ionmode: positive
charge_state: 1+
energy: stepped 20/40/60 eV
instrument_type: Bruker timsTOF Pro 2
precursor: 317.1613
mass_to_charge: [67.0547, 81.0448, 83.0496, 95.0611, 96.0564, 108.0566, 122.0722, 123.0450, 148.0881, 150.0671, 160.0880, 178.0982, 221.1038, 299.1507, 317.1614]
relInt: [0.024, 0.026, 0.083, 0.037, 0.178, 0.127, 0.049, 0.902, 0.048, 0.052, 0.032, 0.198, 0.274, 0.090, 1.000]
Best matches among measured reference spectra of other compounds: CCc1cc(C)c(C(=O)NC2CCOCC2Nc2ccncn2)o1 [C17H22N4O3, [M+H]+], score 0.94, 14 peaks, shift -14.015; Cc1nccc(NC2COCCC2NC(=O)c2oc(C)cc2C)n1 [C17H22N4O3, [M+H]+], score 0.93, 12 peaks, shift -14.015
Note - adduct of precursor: [M+H]+
Monoisotopic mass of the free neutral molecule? 316.1535
Formula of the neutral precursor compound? C16H20N4O3
Neutral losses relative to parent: H2O (water) to 299.1507
Structure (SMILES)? Cc1cc(C)c(C(=O)NC2CCOCC2Nc2ccncn2)o1
Compound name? 3,5-dimethyl-N-[(3S,4S)-3-[(pyrimidin-4-yl)amino]oxan-4-yl]furan-2-carboxamide
